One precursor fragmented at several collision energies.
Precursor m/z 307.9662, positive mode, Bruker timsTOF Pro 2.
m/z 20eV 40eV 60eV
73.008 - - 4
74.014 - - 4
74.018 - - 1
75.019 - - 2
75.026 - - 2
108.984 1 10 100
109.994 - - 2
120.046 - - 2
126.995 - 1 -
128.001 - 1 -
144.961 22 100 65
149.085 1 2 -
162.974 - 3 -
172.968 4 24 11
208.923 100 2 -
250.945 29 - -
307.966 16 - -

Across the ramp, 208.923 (C6H3Cl2O2S+) is the base peak at the low end and 108.984 (C6H2Cl+) at the high end.
Give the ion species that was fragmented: [M+H]+
Major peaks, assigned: 208.923 C6H3Cl2O2S+; 144.961 C6H3Cl2+; 108.984 C6H2Cl+
Candidate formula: C9H7Cl2N3O3S
Tentative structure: Cc1nonc1NS(=O)(=O)c1cc(Cl)cc(Cl)c1
What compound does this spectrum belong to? 3,5-dichloro-N-(4-methyl-1,2,5-oxadiazol-3-yl)benzene-1-sulfonamide
